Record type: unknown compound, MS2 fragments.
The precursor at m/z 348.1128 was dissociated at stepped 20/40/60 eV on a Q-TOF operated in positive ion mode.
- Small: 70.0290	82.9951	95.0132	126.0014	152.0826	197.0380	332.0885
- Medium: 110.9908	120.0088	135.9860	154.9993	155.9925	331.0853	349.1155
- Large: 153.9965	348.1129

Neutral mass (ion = [M+H]+): 348.1128 - 1.0073 = 347.1055 Da.
Mass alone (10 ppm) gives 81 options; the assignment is C15H17N5O3S, error +0.9 ppm, RDBE 10.
Main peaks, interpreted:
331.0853 C15H15N4O3S+, loss of ammonia (H3N)
197.0380 C8H9N2O2S+, loss of C7H9N3O
153.9965 C6H4NO2S+, loss of C9H14N4O
152.0826 C7H10N3O+, loss of C8H8N2O2S
135.9860 C6H2NOS+, loss of C9H16N4O2
126.0014 C5H4NOS+, loss of C10H14N4O2
110.9908 C5H3OS+, loss of C10H15N5O2
82.9951 C4H3S+, loss of C11H15N5O3
70.0290 C3H4NO+, loss of C12H14N4O2S
Fragments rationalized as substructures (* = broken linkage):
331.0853 *C(=O)c1csc(C(=O)N2CCN(c3nccc(OC)n3)CC2)c1
153.9965 *C(=O)c1cc(C(N)=O)cs1
126.0014 *c1cc(C(N)=O)cs1
82.9951 *c1csc(*)c1
All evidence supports C15H17N5O3S with the connectivity COc1ccnc(N2CCN(C(=O)c3cc(C(N)=O)cs3)CC2)n1.
